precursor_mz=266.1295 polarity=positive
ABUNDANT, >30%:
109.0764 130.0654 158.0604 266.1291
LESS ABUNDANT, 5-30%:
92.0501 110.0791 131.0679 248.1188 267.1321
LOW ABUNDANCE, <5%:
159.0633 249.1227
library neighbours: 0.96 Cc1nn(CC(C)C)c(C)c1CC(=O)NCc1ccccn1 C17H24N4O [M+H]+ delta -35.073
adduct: [M+H]+
formula: C16H15N3O
fragments: 158.0604 C10H8NO+; 130.0654 C9H8N+; 109.0764 C6H9N2+
smiles: O=C(Cc1c[nH]c2ccccc12)NCc1ccccn1
instrument: Bruker timsTOF Pro 2
collision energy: 20 eV
ccs: 163.2
